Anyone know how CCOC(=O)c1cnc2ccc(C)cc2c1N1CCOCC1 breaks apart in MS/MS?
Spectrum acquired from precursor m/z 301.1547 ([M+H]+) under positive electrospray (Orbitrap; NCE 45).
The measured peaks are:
S, 30-100%:
229.1337 [C14H17N2O+]
M, 5-30%:
144.0803 [C10H10N+]	185.1073 [C12H13N2+]	273.1240 [C15H17N2O3+]	301.1555 [C17H21N2O3+]
W, 0-5%:
170.0835 [C11H10N2+]
